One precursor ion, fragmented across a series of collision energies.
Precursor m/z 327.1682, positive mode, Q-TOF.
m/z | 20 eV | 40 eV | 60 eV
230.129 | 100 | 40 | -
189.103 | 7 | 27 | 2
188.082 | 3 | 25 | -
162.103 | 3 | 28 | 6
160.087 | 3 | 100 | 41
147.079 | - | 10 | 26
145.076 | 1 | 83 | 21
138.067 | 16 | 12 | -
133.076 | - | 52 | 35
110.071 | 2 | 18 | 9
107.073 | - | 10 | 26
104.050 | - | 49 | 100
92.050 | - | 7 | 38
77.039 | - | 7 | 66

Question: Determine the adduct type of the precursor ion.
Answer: [M+H]+
Question: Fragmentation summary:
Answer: 147.079 C10H11O+, 138.067 C6H8N3O+, 110.071 C5H8N3+, 107.073 C7H9N+, 104.050 C7H6N+, 77.039 C6H5+
Question: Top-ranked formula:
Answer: C15H18N8O
Question: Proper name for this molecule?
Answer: N-[4-methyl-3-(5-methyl-1H-1,2,3,4-tetrazol-1-yl)phenyl]-4-(1H-1,2,4-triazol-1-yl)butanamide
Question: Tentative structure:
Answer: Cc1ccc(NC(=O)CCCn2cncn2)cc1-n1nnnc1C
